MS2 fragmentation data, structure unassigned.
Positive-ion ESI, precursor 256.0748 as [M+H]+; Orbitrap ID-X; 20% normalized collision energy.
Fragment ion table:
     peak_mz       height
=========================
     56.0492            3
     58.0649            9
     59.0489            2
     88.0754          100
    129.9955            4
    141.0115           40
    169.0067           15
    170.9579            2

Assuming [M+H]+, subtracting the adduct gives 256.0748 - 1.0073 = 255.0675 Da for the neutral.
Neutral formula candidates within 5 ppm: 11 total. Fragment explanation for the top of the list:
C9H15ClFNO4 +0.6 ppm, 97%
C10H13N3O3S -0.9 ppm, 99%
C8H15FNO5P +1.3 ppm, 88%
Fragment-based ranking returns C10H13N3O3S; error = -0.9 ppm, RDBE = 6.
Consistent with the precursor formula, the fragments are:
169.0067 C6H5N2O2S+, loss of C4H9NO
141.0115 C5H5N2OS+, loss of C5H9NO2
88.0754 C4H10NO+, loss of C6H4N2O2S
58.0649 C3H8N+, loss of C7H6N2O3S
56.0492 C3H6N+, loss of C7H8N2O3S
Annotated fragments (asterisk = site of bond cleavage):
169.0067 *C(=O)CN(*)C(=O)c1cscn1
88.0754 *CN(*)CCOC
It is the C10H13N3O3S compound drawn as COCCN1CN(C(=O)c2cscn2)CC1=O.
